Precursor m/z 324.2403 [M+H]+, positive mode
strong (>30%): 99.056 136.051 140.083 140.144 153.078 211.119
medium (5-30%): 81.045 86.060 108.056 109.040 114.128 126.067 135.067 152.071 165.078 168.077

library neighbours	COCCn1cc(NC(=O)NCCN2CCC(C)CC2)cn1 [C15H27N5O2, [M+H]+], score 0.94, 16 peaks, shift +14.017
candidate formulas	C14H34N3O3P (-2.3 ppm), C16H29N5O2 (+2.8 ppm), C15H34ClN3O2 (-2.9 ppm); 9 CHNOPSFCl formulas within 10 ppm
formula	C16H29N5O2
smiles	COCCn1cc(NC(=O)NCCN2CC(C)CC(C)C2)cn1
name	1-[2-(3,5-dimethylpiperidin-1-yl)ethyl]-3-[1-(2-methoxyethyl)-1H-pyrazol-4-yl]urea
instrument	Bruker timsTOF Pro 2
collision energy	60 eV
ccs	185.8
